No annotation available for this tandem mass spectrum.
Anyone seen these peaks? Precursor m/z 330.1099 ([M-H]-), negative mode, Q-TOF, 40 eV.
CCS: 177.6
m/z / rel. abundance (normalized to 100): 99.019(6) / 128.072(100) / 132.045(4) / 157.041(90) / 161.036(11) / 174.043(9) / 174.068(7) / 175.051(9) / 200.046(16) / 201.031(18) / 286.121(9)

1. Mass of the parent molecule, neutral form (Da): 331.1168
2. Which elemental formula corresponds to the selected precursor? C16H16N3O5-
3. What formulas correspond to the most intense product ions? 201.031 C10H5N2O3-; 157.041 C9H5N2O-; 128.072 C6H10NO2-
4. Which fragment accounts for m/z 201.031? C10H5N2O3-
5. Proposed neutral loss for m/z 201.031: C6H11NO2
6. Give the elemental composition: C16H17N3O5
7. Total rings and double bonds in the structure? 10
8. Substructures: carboxylic acid, amide, benzene ring, pyrrolidine, pyrimidine
9. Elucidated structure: CC1(C(=O)O)CCN(C(=O)Cn2c(=O)[nH]c3ccccc3c2=O)C1
